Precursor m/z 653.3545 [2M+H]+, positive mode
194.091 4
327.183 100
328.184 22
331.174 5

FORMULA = C18H22N4O2
SMILES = CCc1ccc(N2CC(C(=O)NCCc3ncc[nH]3)CC2=O)cc1
INSTRUMENT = Bruker timsTOF Pro 2
COLLISION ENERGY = 40 eV
CCS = 238.3
